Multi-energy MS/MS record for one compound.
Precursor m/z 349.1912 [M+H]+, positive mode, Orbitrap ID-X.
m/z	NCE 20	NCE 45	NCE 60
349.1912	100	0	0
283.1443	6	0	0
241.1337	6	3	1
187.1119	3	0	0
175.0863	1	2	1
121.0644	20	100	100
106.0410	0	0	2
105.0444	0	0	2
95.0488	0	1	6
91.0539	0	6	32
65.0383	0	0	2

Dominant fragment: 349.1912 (C22H25N2O2+) at low energy, 121.0644 (C8H9O+) at high energy.
FORMULA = C22H24N2O2
SMILES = C1(=O)C2CCCC2=Nc2cc(C)c(C)cc2N1Cc1cccc(OC)c1
